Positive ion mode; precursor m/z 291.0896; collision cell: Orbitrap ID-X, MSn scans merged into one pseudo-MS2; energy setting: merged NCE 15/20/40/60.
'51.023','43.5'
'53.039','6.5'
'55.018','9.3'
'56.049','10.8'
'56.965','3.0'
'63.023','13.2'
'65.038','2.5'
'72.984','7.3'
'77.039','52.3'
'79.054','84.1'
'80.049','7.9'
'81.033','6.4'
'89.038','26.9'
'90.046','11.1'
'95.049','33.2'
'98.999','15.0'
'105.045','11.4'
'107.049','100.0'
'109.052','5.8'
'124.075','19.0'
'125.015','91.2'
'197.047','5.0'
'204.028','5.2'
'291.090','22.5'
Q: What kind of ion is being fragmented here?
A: [M+H-H2O]+
Q: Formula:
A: C15H17ClN2O3
Q: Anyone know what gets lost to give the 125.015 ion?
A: C8H10N2O2
Q: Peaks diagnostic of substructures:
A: 125.015 = chlorobenzyl; 77.039 = phenyl
Q: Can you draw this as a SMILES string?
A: O=C(NCCC(O)c1ccco1)NCc1ccc(Cl)cc1
